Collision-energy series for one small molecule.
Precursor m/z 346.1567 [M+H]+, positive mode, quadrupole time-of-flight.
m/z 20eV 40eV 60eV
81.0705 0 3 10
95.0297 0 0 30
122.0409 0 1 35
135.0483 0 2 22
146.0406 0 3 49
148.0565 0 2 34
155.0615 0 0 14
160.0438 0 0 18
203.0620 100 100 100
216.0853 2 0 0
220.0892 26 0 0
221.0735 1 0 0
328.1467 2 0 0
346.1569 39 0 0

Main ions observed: 220.0892 C11H11FN3O+, 203.0620 C11H8FN2O+, 160.0438 C9H5FN2+, 146.0406 C9H5FN+, 95.0297 C6H4F+, 81.0705 C6H9+
Based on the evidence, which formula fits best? C18H20FN3O3
Compound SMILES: Cc1cn(-c2ccc(F)cc2)nc1C(=O)NC1CCC(C(=O)O)CC1
